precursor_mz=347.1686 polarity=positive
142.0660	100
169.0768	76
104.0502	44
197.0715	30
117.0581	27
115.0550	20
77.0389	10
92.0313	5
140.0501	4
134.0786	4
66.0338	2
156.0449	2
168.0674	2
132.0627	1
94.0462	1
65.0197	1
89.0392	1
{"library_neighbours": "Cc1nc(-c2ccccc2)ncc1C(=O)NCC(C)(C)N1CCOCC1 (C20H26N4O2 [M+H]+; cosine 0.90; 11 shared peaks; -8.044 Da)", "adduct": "[M+H]+", "formula": "C18H20F2N4O", "fragments": "197.0715 C12H9N2O+, 142.0660 C7H9FNO+, 77.0389 C6H5+", "rdbe": "10", "smiles": "Cc1nc(-c2ccccc2)ncc1C(=O)NC1CCN(CC(F)F)C1", "instrument": "Bruker timsTOF Pro 2", "collision_energy": "60 eV", "ccs": "187.8"}
